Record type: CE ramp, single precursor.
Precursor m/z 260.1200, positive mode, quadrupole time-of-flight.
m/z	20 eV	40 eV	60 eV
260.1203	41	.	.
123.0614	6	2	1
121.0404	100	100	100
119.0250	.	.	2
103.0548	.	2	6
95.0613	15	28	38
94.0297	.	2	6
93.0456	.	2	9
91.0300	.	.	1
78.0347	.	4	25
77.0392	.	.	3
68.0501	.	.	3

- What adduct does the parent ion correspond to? [M+H]+
- Identify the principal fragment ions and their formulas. 121.0404 C6H5N2O+
- Identify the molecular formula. C14H14FN3O
- Resolved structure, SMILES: CC(NC(=O)Nc1cccnc1)c1cccc(F)c1
